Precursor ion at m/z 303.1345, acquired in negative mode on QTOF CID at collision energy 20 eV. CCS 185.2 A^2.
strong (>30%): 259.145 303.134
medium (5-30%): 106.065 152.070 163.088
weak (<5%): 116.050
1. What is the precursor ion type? [M-H]-
2. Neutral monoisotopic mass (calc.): 304.1423
3. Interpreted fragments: 259.145 C15H19N2O2-, 163.088 C9H11N2O-, 152.070 C8H10NO2-, 106.065 C7H8N-
4. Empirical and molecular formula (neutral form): C16H20N2O4
5. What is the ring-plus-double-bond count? 8
6. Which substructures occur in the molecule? carboxylic acid; amide; lactam; benzene ring
7. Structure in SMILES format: Cc1cc(NC(=O)CN2CCCCCC2=O)cc(C(=O)O)c1
8. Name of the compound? 3-methyl-5-[2-(2-oxoazepan-1-yl)acetamido]benzoic acid
